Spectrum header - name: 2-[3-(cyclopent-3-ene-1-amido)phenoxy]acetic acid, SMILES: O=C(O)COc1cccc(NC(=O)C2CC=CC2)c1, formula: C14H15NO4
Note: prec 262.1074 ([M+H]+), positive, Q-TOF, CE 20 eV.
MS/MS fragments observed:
Abundant: 122.061 [C7H8NO+], 148.040 [C8H6NO2+], 216.103 [C13H14NO2+], 262.108 [C14H16NO4+]
Less abundant: 95.050 [C6H7O+], 150.056 [C8H8NO2+], 168.067 [C8H10NO3+], 194.046 [C9H8NO4+]
Low abundance: 67.055 [C5H7+], 120.046 [C7H6NO+], 174.056 [C10H8NO2+], 186.092 [C12H12NO+], 188.108 [C12H14NO+], 204.103 [C12H14NO2+], 234.113 [C13H16NO3+], 244.097 [C14H14NO3+]
CCS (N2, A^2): 158.8
